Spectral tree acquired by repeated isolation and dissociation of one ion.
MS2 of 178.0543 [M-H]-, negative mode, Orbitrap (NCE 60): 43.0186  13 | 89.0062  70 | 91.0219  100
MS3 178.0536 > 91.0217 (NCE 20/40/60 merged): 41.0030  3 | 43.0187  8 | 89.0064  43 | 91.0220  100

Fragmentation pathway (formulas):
C6H12NO3S- -(C3H5NO2)-> C3H7OS-
Predicted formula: C6H13NO3S. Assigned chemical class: Amino acids, peptides, and analogues. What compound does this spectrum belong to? Fudosteine. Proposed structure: NC(CSCCCO)C(=O)O.
